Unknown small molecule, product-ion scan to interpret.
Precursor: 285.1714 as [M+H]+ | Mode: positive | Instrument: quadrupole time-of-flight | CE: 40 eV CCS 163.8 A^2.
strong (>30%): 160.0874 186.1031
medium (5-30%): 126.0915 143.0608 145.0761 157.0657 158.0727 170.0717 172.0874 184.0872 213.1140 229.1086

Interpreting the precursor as [M+H]+ gives M = 285.1714 - 1.0073, i.e. 284.1641 Da.
Only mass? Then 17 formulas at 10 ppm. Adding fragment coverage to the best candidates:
C16H20N4O +1.5 ppm, 100%
C8H24N6O3S +3.7 ppm, 64%
C9H17FN10 +6.9 ppm, 74%
C16H20N4O was retained as the molecular formula: +1.5 ppm, RDBE 9, best fragment agreement.
Explaining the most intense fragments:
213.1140 C12H13N4+, loss of C4H8O
186.1031 C11H12N3+, loss of C5H9NO
172.0874 C10H10N3+, loss of C6H11NO
160.0874 C9H10N3+, loss of C7H11NO
158.0727 C9H8N3+, loss of C7H13NO
Product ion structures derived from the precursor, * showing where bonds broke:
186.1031 *CCN(*)c1ncnc2cccc(C)c12
172.0874 *CN(*)c1ncnc2cccc(C)c12
160.0874 *N(*)c1ncnc2cccc(C)c12
158.0727 *N(*)c1ncnc2cccc(C)c12
The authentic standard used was 4-(5-methylquinazolin-4-yl)-3-propylpiperazin-2-one, C16H20N4O, SMILES c1ccc2ncnc(N3CCNC(=O)C3CCC)c2c1C.
